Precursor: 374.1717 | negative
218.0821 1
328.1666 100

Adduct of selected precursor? [M+HCOO]-
What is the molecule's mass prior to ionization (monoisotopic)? 329.1739
Which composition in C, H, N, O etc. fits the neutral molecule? C18H23N3O3
Give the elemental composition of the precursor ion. C19H24N3O5-
Compound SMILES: CCn1cc(C2C(C(=O)OC)=C(C)NC3=C2C(=O)CCC3)c(C)n1
What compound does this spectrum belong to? methyl 4-(1-ethyl-3-methyl-1H-pyrazol-4-yl)-2-methyl-5-oxo-1,4,5,6,7,8-hexahydro-3-quinolinecarboxylate
Which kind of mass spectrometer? Orbitrap ID-X
CE: 20% (normalized)
